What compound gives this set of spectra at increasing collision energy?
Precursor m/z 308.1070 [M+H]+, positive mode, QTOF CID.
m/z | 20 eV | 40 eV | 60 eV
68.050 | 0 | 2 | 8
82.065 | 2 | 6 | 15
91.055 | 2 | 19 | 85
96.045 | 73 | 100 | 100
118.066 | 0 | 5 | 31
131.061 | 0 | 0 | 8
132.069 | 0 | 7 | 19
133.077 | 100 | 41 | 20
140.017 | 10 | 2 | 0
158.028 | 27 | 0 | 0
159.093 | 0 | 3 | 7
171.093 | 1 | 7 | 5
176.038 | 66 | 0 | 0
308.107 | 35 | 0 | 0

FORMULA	C14H17N3O3S
NAME	2-{[3-(3-methylphenyl)-1,2,4-oxadiazol-5-yl]methyl}-1lambda6-thiomorpholine-1,1-dione
SMILES	Cc1cccc(-c2noc(CC3CNCCS3(=O)=O)n2)c1
